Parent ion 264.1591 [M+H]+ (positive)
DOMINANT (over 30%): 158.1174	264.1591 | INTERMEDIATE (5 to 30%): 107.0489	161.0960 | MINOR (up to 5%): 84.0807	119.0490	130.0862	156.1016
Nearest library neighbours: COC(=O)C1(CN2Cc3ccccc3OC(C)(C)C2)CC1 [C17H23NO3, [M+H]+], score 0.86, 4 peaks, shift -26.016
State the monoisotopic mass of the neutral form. 263.1521
Give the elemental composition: C15H21NO3
Annotated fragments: 161.0960 C11H13O+, 158.1174 C8H16NO2+, 107.0489 C7H7O+
SMILES: CCOC(=O)CN1Cc2ccccc2OC(C)(C)C1
Instrument: Orbitrap ID-X
Energy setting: NCE 20%
